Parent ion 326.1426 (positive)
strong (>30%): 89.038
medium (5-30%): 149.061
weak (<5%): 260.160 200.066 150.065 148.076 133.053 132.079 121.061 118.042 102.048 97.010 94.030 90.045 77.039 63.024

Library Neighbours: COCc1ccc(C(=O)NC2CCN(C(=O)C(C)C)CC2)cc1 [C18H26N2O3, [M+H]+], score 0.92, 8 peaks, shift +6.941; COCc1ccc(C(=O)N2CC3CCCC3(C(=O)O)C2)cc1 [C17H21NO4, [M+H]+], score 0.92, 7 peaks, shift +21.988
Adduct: [M+H]+
Candidate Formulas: C16H23NO4S (+1.7 ppm), C17H16FN5O (+4.4 ppm), C20H15N5 (+7.9 ppm); 38 CHNOPSFCl formulas within 10 ppm
Formula: C16H23NO4S
Fragments: 149.061 C9H9O2+; 89.038 C7H5+
Smiles: CCCN(C(=O)c1ccc(COC)cc1)C1CCS(=O)(=O)C1
Instrument: Bruker timsTOF Pro 2
Collision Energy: 60 eV
Ccs: 177.1
